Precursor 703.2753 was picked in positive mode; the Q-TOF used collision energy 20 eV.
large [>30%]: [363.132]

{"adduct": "[2M+Na]+", "formula": "C19H20N2O4"}
